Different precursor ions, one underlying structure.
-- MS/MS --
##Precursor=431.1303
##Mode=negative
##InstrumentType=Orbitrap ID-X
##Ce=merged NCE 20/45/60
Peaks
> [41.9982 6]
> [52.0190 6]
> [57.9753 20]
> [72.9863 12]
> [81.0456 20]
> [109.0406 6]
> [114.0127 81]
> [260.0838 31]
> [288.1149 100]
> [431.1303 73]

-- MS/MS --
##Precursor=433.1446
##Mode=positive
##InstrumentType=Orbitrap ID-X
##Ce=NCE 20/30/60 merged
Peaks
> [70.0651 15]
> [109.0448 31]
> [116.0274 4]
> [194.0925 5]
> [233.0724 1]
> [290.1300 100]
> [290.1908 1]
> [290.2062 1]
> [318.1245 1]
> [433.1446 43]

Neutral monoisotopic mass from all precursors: 432.1376 from 431.1303 as [M-H]-, 432.1373 from 433.1446 as [M+H]+.
Proposed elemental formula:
C19H21FN6O3S
Which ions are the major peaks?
from the [M-H]- precursor, 288.1149 C15H15FN3O2-; 260.0838 C13H11FN3O2-; 114.0127 C3H4N3S-; 109.0406 C5H5N2O-; 81.0456 C4H5N2-
Top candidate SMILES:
Cc1nnc(NC(=O)CN2CCC3(CC2)NC(=O)N(Cc2ccc(F)cc2)C3=O)s1
